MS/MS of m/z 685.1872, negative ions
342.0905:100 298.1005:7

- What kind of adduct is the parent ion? [2M-H]-
- neutral_monoisotopic_mass: 343.0968
- Formula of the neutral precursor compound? C17H14FN3O4
- Which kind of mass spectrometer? Bruker timsTOF Pro 2
- Energy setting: 20 eV
- CCS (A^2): 248.1
